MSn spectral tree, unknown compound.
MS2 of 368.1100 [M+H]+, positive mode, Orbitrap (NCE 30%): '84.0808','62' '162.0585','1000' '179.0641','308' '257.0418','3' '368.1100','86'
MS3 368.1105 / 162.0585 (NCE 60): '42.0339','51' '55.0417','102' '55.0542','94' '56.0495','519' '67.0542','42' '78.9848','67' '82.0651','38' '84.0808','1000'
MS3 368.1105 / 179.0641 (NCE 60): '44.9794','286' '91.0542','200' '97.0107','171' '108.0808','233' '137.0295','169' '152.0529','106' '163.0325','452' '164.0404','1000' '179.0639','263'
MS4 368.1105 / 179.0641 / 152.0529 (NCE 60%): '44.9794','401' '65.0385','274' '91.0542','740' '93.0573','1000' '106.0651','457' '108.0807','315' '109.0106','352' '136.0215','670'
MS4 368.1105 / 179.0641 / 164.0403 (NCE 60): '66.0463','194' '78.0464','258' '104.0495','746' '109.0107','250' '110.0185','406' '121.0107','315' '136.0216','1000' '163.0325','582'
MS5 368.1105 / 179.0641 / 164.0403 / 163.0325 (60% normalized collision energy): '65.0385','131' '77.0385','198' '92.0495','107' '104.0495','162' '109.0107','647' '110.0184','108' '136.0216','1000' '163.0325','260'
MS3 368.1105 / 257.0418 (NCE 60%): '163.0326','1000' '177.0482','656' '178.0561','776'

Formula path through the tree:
C16H22N3O3S2+, minus C10H10N2OS gives C6H12NO2S+
C16H22N3O3S2+, minus C7H11NO3S gives C9H11N2S+, minus CHN gives C8H10NS+
C16H22N3O3S2+, minus C7H11NO3S gives C9H11N2S+, minus CH3 gives C8H8N2S+, minus H gives C8H7N2S+
{"formula": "C16H21N3O3S2", "smiles": "Cc1cc(C)c2sc(NC(=O)C3CCCCN3S(C)(=O)=O)nc2c1"}
